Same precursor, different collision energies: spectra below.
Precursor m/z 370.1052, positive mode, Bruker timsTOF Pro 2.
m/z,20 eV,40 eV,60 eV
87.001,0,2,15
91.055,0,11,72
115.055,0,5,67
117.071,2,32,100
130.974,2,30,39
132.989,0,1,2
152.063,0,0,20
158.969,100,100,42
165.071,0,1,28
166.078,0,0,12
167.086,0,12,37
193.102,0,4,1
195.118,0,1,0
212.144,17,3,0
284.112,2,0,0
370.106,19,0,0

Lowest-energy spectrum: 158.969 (C4H3N2OS2+) on top. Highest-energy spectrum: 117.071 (C9H9+) on top.
adduct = [M+H]+
fragments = 212.144 C15H18N+; 167.086 C13H11+; 166.078 C13H10+; 165.071 C13H9+; 158.969 C4H3N2OS2+; 130.974 C3H3N2S2+; 117.071 C9H9+; 115.055 C9H7+
formula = C19H19N3OS2
smiles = O=C(CSc1nncs1)NCCC(c1ccccc1)c1ccccc1
